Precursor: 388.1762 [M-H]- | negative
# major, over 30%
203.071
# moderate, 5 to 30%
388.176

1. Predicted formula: C21H27NO6
2. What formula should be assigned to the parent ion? C21H26NO6-
3. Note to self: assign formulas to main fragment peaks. 203.071 C12H11O3-
4. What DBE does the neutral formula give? 9
5. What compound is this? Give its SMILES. Cc1c(C)c2ccc(OC(C)C(=O)NC(CC(C)C)C(=O)O)c(C)c2oc1=O
6. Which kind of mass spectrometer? Orbitrap ID-X
7. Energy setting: 20% (normalized)
